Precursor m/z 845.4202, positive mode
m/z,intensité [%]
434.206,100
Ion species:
[2M+Na]+
Molecular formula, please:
C23H29N3O4
Product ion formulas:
434.206 C23H29N3NaO4+
Which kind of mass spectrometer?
Bruker timsTOF Pro 2
Which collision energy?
20 eV
Collision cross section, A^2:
278.0
